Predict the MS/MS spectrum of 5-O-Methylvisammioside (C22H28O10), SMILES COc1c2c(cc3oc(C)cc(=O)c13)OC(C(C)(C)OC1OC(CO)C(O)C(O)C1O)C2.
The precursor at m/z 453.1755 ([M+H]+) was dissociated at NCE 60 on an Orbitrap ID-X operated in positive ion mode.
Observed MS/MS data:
85.0285 (10), 203.0708 (29), 205.0501 (25), 215.0707 (10), 216.0423 (67), 217.0503 (18), 219.0658 (80), 231.0659 (51), 241.0867 (13), 243.0658 (100), 273.1129 (32), 291.1236 (33)
